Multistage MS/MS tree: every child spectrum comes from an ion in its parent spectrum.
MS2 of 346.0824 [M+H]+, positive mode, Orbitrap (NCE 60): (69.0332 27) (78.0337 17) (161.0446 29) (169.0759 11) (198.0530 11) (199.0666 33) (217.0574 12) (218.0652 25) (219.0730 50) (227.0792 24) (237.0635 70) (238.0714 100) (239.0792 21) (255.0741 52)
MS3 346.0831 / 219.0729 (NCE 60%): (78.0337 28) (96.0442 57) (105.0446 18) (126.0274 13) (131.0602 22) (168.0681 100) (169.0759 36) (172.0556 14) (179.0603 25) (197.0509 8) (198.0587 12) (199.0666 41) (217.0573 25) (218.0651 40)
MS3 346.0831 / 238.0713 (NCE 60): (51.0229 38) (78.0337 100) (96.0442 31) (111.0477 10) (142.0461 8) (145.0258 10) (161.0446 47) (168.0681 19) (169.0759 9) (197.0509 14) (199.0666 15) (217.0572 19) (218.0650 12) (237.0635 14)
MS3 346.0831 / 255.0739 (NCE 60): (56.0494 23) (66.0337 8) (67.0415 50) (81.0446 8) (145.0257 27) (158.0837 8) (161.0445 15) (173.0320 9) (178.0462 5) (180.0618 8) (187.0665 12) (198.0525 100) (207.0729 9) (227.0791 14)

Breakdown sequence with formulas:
C14H15F3N3O2S+, minus C2H6FNO2S gives C12H9F2N2+
Which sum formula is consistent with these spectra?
C14H14F3N3O2S
2D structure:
CN(C)S(=O)(=O)c1ccc(Nc2cccc(C(F)(F)F)c2)nc1
